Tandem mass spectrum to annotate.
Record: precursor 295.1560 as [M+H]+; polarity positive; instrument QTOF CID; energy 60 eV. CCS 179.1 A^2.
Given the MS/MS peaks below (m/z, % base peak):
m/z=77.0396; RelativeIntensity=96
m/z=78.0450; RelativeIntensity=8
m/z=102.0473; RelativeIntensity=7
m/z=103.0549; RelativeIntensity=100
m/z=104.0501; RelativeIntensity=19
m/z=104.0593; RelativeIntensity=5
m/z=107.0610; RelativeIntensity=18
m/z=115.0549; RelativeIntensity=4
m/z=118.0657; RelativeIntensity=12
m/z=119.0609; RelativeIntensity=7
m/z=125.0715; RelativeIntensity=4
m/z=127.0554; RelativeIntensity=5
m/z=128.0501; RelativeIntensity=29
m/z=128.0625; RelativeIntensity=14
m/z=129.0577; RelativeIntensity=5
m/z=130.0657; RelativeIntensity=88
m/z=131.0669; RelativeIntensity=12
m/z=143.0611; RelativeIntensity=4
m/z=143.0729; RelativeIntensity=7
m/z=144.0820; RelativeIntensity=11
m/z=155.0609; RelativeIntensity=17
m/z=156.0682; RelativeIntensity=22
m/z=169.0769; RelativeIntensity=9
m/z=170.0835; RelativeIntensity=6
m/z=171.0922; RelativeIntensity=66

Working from [M+H]+: M = 295.1560 - 1.0073 = 294.1487 Da.
21 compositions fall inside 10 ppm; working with C17H18N4O (+2.3 ppm; RDBE 11).
Annotated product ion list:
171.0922 C11H11N2+, loss of C6H8N2O
156.0682 C10H8N2+, loss of C7H11N2O
155.0609 C10H7N2+, loss of C7H12N2O
128.0501 C9H6N+, loss of C8H13N3O
107.0610 C6H7N2+, loss of C11H12N2O
104.0501 C7H6N+, loss of C10H13N3O
77.0396 C6H5+, loss of C11H14N4O; phenyl
Pieces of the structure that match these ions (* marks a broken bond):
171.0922 *Cc1cn(-c2ccccc2)nc1C
156.0682 *c1cn(-c2ccccc2)nc1C
155.0609 *c1cn(-c2ccccc2)nc1C
77.0396 *c1ccccc1
Taken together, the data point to Cc1nn(-c2ccccc2)cc1CNc1cnccc1CO (C17H18N4O).
